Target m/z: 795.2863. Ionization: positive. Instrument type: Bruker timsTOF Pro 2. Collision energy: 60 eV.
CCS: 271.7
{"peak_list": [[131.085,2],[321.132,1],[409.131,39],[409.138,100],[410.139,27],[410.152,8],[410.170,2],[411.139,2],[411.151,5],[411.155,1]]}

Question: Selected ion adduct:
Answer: [2M+Na]+
Question: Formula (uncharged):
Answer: C20H22N2O6
Question: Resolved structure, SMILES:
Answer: O=C(Oc1cccc2c(OC(=O)N3CCOCC3)cccc12)N1CCOCC1
